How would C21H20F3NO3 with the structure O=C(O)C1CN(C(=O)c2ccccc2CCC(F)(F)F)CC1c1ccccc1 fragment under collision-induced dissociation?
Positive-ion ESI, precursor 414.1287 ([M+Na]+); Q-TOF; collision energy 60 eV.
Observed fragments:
134.099: 6; 132.969: 5; 130.971: 10; 105.069: 3; 91.055: 100
